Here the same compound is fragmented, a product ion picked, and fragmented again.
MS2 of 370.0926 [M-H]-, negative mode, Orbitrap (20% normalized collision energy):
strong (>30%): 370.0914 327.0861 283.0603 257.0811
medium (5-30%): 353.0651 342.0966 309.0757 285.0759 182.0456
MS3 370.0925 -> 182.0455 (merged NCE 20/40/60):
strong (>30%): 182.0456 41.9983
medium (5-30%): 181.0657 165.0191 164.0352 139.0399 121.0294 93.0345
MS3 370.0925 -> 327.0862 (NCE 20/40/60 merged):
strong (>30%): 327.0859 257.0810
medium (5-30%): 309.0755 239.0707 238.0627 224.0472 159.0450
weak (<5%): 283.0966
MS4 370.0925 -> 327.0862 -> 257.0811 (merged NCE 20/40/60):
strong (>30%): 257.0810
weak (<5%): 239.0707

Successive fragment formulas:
C19H16NO7- -(C11H8O3)-> C8H8NO4-
C19H16NO7- -(CHNO)-> C18H15O6- -(C3H2O2)-> C15H13O4-
Formula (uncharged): C19H17NO7
What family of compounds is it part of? Tetracyclines
Identified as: Incyclinide
Proposed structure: NC(=O)C1=C(O)C2(O)C(=O)C3=C(O)c4c(O)cccc4CC3CC2CC1=O
